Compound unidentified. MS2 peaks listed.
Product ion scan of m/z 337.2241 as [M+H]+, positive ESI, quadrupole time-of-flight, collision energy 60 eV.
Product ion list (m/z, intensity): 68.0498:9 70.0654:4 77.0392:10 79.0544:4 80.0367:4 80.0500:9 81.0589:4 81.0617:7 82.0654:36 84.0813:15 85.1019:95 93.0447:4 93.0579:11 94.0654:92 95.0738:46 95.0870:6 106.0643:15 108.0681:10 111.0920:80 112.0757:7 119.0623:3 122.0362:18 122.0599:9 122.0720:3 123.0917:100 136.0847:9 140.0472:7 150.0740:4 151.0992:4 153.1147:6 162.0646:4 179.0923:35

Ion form [M+H]+; neutral M computed as 337.2241 - 1.0073 = 336.2168.
The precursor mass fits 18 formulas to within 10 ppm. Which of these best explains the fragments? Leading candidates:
C17H28N4O3 +2.0 ppm, 98%
C11H29N8O2P +5.1 ppm, 92%
C15H25FN8 -5.3 ppm, 93%
C10H25FN10O2 +6.6 ppm, 92%
The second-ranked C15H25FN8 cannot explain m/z 122.0362, whereas C17H28N4O3 assigns it as C5H4N3O+.
The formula C17H28N4O3 best accounts for the observed fragments, at +2.0 ppm and RDBE 6.
Main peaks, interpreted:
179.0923 C8H11N4O+, loss of C9H18O2
122.0362 C5H4N3O+, loss of C12H25NO2
106.0643 C7H8N+, loss of C10H21N3O3
95.0738 C6H9N+, loss of C11H20N3O3
94.0654 C6H8N+, loss of C11H21N3O3
93.0579 C6H7N+, loss of C11H22N3O3
85.1019 C6H13+, loss of C11H16N4O3
84.0813 C5H10N+, loss of C12H19N3O3; tetrahydropyridinium (piperidine type)
82.0654 C5H8N+, loss of C12H21N3O3
Interpreted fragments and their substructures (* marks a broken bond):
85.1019 *C(C)(C)C(C)C
84.0813 *C1CCN(*)CC1
82.0654 *C1CCN(*)CC1
The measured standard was ethyl 3-[1-(2,2,3-trimethylbutanoyl)piperidin-4-yl]-1H-1,2,4-triazole-5-carboxylate (C17H28N4O3), SMILES CCOC(=O)c1nc(C2CCN(C(=O)C(C)(C)C(C)C)CC2)n[nH]1.
